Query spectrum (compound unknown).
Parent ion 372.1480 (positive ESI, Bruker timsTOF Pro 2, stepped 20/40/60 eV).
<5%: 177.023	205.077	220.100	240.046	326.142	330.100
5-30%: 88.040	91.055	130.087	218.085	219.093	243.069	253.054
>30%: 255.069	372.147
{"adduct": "[M+H]+", "formula": "C20H22ClN3O2", "smiles": "Clc1ccc2c(c1)nc(CN(CC(=O)O)C(C)C)n2Cc1ccccc1", "name": "2-{[(1-benzyl-5-chloro-1H-1,3-benzodiazol-2-yl)methyl](propan-2-yl)amino}acetic acid"}
